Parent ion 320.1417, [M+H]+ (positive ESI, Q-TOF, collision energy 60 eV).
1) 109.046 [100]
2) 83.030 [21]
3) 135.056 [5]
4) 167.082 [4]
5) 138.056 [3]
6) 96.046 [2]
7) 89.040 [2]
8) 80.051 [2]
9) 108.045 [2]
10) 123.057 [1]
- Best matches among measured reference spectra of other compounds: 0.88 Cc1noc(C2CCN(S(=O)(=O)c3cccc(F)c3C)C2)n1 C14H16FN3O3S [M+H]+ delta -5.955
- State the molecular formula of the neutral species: C16H18FN3O3
- Which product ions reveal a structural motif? 109.046 = fluorobenzyl
- Give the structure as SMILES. COC(=O)c1c(C)nn(CC(=O)NCc2ccccc2F)c1C
